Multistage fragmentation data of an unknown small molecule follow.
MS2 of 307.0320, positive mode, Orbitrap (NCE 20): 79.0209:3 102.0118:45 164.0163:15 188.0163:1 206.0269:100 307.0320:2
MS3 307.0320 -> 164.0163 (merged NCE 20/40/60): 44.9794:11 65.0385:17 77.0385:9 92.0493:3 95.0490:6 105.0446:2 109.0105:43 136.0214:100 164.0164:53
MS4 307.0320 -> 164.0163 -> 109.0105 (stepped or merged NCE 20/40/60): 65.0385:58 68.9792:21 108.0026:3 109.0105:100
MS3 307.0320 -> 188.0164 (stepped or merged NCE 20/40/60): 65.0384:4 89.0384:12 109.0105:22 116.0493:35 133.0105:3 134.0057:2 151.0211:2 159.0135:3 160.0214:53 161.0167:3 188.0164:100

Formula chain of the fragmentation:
C12H11N4O2S2+ -(C4H5N3OS)-> C8H6NOS+ -(C2HNO)-> C6H5S+
C12H11N4O2S2+ -(C2H5N3OS)-> C10H6NOS+
ADDUCT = [M+H]+
FORMULA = C12H10N4O2S2
SMILES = O=C(CC1Sc2ccccc2NC1=O)Nc1nncs1
